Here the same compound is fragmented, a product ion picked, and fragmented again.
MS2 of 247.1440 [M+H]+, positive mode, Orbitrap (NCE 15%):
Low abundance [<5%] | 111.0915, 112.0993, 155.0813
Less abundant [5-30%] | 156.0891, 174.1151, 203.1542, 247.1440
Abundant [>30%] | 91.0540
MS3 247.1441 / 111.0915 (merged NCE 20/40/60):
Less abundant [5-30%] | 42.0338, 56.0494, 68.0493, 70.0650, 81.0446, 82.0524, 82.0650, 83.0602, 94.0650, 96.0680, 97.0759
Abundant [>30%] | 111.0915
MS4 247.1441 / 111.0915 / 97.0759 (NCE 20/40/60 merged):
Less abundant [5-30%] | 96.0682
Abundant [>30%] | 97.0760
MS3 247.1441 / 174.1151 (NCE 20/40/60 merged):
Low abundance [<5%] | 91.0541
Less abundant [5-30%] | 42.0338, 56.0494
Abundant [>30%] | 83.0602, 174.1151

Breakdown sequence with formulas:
C14H19N2O2+, minus C8H8O2 gives C6H11N2+, minus CH2 gives C5H9N2+
C14H19N2O2+, minus C3H5O2 gives C11H14N2+
Assigned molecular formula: C14H18N2O2
Q: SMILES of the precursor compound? C1N(C(=O)OCc2ccccc2)CCNC12CC2
